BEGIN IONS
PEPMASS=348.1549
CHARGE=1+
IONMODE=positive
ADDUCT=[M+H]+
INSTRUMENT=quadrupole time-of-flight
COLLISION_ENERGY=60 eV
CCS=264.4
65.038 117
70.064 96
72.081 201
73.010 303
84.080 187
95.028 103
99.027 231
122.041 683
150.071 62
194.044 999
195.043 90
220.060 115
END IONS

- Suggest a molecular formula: C18H22FN3OS
- Annotated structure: Cc1nc(-c2ccc(F)cc2)sc1C(C)NCC(=O)N1CCCC1
- Best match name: 2-({1-[2-(4-fluorophenyl)-4-methyl-1,3-thiazol-5-yl]ethyl}amino)-1-(pyrrolidin-1-yl)ethan-1-one
